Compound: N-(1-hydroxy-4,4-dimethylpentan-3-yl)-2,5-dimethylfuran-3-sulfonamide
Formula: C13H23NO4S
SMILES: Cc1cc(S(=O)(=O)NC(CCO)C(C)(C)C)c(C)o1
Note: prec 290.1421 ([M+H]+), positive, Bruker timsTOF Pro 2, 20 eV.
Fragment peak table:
97.1012 | 100
115.1115 | 37
159.0117 | 17
176.0357 | 9
69.0700 | 5
176.0401 | 3
